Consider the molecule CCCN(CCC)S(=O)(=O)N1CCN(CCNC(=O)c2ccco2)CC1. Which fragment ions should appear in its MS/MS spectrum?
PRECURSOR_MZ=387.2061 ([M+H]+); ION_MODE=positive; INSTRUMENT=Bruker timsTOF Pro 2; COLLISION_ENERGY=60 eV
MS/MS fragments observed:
95.0131 : 100 (C5H3O2+), 138.0555 : 42 (C7H8NO2+), 99.0921 : 6 (C5H11N2+)
